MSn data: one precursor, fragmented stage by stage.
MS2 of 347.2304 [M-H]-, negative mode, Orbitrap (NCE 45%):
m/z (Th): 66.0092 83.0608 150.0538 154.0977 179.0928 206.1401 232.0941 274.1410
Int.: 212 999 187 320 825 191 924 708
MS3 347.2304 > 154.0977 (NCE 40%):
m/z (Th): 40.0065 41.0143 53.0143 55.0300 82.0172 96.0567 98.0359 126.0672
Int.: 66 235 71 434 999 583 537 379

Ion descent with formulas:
C16H27N8O- -(C9H15N5)-> C7H12N3O-
{"formula": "C16H28N8O", "smiles": "CCN(CC)C(=O)CN(C#N)c1nc(NC(C)C)nc(NC(C)C)n1"}
